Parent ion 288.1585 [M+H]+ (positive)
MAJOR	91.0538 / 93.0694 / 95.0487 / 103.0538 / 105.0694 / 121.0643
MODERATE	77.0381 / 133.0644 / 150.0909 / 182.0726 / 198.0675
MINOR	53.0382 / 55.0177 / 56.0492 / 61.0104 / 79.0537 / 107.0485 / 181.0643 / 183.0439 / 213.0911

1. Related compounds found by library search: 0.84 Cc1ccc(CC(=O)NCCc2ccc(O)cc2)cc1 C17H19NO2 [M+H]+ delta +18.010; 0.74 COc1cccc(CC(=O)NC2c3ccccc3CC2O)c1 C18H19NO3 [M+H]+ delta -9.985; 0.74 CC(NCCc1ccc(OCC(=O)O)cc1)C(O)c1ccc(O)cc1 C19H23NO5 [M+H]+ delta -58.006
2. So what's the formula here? C17H21NO3
3. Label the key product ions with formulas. 121.0643 C8H9O+; 103.0538 C8H7+; 93.0694 C7H9+
4. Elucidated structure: CC(NCCc1ccc(O)cc1)C(O)c1ccc(O)cc1
5. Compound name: ritodrine
6. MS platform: Orbitrap ID-X
7. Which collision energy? 60% (normalized)
